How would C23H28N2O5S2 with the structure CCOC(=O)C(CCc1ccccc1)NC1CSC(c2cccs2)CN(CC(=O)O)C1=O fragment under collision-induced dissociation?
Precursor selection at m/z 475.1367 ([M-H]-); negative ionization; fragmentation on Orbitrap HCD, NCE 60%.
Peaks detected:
56.980:3 82.029:3 82.996:9 91.055:5 94.029:2 109.012:10 112.040:7 124.022:14 138.038:5 139.051:2 139.976:7 140.984:100 152.059:57 184.048:2 243.113:6
